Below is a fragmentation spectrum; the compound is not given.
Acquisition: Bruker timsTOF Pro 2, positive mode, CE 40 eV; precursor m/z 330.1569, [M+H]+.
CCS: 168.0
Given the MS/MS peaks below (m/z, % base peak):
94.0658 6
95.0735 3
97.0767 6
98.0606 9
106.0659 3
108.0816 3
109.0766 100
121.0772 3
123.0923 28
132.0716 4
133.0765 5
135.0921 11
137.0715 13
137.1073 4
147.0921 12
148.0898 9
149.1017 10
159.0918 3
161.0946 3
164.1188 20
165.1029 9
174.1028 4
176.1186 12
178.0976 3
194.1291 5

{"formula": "C16H19N5O3", "smiles": "Cc1nn(C)cc1C1OCCC1NCc1nc(-c2ccco2)no1"}
